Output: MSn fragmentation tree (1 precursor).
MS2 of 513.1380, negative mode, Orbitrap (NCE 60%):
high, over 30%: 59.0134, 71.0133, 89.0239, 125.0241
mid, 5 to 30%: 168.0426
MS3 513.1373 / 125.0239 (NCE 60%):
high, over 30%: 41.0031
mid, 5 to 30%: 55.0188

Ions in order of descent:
C20H30ClO13-, minus C14H25ClO10 gives C6H5O3-
ADDUCT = [M+Cl]-
FORMULA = C20H30O13
SMILES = COc1cc(OC2OC(COC3OCC(O)C(O)C3O)C(O)C(O)C2O)cc(OC)c1OC
